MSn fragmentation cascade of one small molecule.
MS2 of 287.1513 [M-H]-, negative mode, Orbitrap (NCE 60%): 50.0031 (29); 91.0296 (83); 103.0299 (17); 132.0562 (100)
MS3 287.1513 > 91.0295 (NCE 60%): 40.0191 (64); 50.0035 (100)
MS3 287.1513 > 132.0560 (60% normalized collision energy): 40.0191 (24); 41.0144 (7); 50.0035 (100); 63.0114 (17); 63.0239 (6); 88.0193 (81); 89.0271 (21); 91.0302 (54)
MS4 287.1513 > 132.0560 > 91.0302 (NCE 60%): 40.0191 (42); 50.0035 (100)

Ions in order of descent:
C15H19N4O2- -(C8H13NO2)-> C7H6N3- -(C2H3N)-> C5H3N2-
- Determine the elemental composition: C15H20N4O2
- Compound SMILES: Cc1nnc2ccc(C(=O)NC3CCOC(C)(C)C3)cn12
